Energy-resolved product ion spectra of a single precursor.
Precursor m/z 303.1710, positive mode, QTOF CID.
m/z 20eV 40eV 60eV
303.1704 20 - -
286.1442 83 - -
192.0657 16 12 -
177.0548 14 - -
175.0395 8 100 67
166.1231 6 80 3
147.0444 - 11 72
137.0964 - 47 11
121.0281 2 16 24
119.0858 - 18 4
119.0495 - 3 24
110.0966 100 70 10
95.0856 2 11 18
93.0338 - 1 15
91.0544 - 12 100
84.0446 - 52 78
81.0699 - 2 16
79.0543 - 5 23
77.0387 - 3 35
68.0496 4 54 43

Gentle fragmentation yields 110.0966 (C7H12N+) as the main ion, while stronger fragmentation makes 91.0544 (C7H7+) the main ion.
ADDUCT	[M+H]+
FRAGMENTS	286.1442 C17H20NO3+, 192.0657 C10H10NO3+, 177.0548 C10H9O3+, 175.0395 C10H7O3+, 166.1231 C10H16NO+, 147.0444 C9H7O2+, 137.0964 C9H13O+, 121.0281 C7H5O2+
FORMULA	C17H22N2O3
SMILES	CC1(C)C2CN(C(=O)CCOc3cccc(C(N)=O)c3)CC21
